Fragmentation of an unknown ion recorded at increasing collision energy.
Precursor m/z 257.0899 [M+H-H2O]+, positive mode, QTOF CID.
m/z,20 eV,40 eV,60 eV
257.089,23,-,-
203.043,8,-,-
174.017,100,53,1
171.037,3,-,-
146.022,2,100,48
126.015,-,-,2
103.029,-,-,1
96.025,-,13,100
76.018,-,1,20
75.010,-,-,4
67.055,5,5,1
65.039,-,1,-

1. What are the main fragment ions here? 174.017 C7H3F3NO+; 146.022 C6H3F3N+; 76.018 C5H2N+
2. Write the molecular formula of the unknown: C12H13F3N2O2
3. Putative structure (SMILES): n1cccc(C(=O)NCC(O)C2CC2)c1C(F)(F)F
